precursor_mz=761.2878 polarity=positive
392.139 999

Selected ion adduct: [2M+Na]+
neutral_monoisotopic_mass: 369.1489
Give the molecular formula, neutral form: C20H20FN3O3
MS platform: Bruker timsTOF Pro 2
Collision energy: 40 eV
Collision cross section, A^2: 261.4
